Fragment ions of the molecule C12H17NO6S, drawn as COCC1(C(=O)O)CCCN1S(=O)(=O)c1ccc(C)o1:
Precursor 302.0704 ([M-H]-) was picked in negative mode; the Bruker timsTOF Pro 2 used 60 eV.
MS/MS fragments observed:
s, 30-100%: [81.0343 [C5H5O-]]
m, 5-30%: [63.9619 [O2S-]; 80.0264 [C5H4O-]; 82.0668 [C5H8N-]]
w, 0-5%: [160.0080 [C5H6NO3S-]; 144.9944]
